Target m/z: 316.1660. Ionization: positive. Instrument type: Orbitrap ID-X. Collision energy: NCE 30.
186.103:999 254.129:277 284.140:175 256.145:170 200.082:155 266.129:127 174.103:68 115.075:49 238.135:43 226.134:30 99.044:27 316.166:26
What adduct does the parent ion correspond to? [M+H]+. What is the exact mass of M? 315.1583. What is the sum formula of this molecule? C17H21N3O3. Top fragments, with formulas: 284.140 C16H18N3O2+; 266.129 C16H16N3O+; 256.145 C15H18N3O+; 254.129 C15H16N3O+; 200.082 C11H10N3O+; 186.103 C11H12N3+; 174.103 C10H12N3+; 115.075 C6H11O2+. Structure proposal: COC1(C(=O)Nc2cc(C)n(-c3ccccc3)n2)CCOCC1.
